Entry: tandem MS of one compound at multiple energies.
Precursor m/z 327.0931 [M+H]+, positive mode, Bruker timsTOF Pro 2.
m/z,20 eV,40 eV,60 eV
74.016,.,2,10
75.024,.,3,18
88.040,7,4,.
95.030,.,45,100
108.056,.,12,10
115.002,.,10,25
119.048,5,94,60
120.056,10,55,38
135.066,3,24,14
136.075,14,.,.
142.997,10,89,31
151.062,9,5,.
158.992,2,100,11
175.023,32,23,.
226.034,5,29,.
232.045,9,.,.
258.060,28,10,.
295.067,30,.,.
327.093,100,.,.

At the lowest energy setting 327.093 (C13H16FN4O3S+) is the base peak; at the highest, 95.030 (C6H4F+) is.
1. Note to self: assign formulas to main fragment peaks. 295.067 C12H12FN4O2S+, 258.060 C11H13FNO3S+, 226.034 C10H9FNO2S+, 158.992 C6H4FO2S+, 142.997 C6H4FOS+, 135.066 C6H7N4+, 120.056 C6H6N3+, 115.002 C5H4FS+
2. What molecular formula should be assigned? C13H15FN4O3S
3. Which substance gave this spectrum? 5-[(2S,4R)-1-(2-fluorobenzenesulfonyl)-4-methoxypyrrolidin-2-yl]-1H-1,2,4-triazole
4. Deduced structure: COC1CC(c2ncn[nH]2)N(S(=O)(=O)c2ccccc2F)C1
